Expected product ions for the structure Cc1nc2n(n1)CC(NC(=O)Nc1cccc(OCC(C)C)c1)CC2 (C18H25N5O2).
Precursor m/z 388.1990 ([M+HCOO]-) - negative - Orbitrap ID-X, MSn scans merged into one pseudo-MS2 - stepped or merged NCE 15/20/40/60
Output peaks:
164.1079 : 100, 107.0377 : 87, 342.1931 : 38, 41.9984 : 19, 177.0780 : 12, 80.0268 : 7, 108.0455 : 6, 44.9978 : 4
